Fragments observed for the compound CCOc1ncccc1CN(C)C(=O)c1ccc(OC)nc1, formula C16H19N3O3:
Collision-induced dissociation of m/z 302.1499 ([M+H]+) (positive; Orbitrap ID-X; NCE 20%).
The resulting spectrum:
M/Z	Height	label
108.044	54	C6H6NO+
110.060	4	C6H8NO+
136.039	16	C7H6NO2+
136.076	100	C8H10NO+
167.081	50	C8H11N2O2+
195.113	7	C10H15N2O2+
274.118	2	C14H16N3O3+
302.150	22	C16H20N3O3+
